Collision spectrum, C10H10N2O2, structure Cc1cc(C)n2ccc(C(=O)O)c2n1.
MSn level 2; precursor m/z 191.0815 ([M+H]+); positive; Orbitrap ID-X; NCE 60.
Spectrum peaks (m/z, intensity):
mz, rel. int., Ion
64.0179, 10, 
77.0383, 18, 
90.0335, 20, 
91.0539, 55, 
95.0488, 50, 
104.0491, 50, 
105.0444, 88, 
106.0522, 20, 
116.0492, 14, C8H6N+
117.0445, 27, C7H5N2+
117.0570, 28, 
118.0648, 48, 
119.0601, 13, C7H7N2+
128.0492, 19, C9H6N+
130.0523, 17, C8H6N2+
135.0550, 23, C7H7N2O+
143.0601, 14, C9H7N2+
145.0757, 61, C9H9N2+
173.0708, 100, C10H9N2O+
191.0813, 39, C10H11N2O2+
